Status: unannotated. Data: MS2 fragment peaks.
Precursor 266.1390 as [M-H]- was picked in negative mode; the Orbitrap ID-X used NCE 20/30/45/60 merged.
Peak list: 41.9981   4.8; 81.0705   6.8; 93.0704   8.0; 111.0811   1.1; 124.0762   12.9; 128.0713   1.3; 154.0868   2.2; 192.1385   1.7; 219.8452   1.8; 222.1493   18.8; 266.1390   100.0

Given [M-H]-, one obtains M = 266.1390 + 1.0073 = 267.1463 Da.
Formula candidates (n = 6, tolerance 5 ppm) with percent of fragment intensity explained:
C8H22N5O3P +0.9 ppm, 65%
C12H23F2NOS -2.1 ppm, 56%
C7H18FN7O3 +2.8 ppm, 65%
C14H21NO4 -2.9 ppm, 97%
Best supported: C14H21NO4, mass error -2.9 ppm, RDBE 5.
Going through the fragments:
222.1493 C13H20NO2-, loss of carbon dioxide (CO2)
124.0762 C7H10NO-, loss of C7H10O3
93.0704 C7H9-, loss of C7H11NO4
81.0705 C6H9-, loss of C8H11NO4
41.9981 CNO-, loss of C13H20O3; cyanate
Fragments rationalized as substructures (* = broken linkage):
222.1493 *C1CCCN(C(=O)C2CC23CCOCC3)C1
The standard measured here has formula C14H21NO4 and structure O=C(O)C1CCCN(C(=O)C2CC23CCOCC3)C1.
